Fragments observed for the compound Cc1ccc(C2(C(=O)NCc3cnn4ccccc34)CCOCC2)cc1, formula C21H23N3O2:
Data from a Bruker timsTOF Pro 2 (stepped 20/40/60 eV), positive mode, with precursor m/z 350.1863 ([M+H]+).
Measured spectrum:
strong (>30%): 131.0611
medium (5-30%): 119.0611 104.0505
weak (<5%): 78.0349
Collision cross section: 187.0
